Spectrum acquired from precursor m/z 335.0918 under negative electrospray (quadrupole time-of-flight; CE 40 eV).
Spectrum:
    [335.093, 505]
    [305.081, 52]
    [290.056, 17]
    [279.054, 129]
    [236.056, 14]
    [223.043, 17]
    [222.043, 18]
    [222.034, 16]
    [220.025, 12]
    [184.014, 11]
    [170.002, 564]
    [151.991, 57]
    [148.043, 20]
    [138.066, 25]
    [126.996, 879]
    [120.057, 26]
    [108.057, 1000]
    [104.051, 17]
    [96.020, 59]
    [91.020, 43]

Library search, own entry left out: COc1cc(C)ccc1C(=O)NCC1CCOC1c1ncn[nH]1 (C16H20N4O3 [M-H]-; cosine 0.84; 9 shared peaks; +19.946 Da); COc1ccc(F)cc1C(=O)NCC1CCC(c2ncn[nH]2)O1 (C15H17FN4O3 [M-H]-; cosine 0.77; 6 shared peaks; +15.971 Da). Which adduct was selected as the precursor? [M-H]-. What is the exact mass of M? 336.0989. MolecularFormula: C15H17ClN4O3. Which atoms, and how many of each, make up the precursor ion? C15H16ClN4O3-. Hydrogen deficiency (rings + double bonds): 9. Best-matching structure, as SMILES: COc1cc(Cl)ccc1C(=O)NCC1CCOC1c1ncn[nH]1.
